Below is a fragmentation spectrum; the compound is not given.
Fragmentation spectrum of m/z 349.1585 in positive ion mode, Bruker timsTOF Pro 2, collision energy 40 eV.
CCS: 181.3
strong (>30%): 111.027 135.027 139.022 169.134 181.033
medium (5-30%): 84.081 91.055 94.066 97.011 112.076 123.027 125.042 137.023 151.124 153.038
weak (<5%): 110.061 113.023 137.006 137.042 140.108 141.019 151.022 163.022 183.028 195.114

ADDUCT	[M+H]+
FORMULA	C18H24N2O3S
GROUPS	amide; piperidine; thiophene
SMILES	O=C(NC1CC1)C1CCCN(C(=O)CC2OCCc3ccsc32)C1
NAME	N-cyclopropyl-1-(2-{4H,5H,7H-thieno[2,3-c]pyran-7-yl}acetyl)piperidine-3-carboxamide
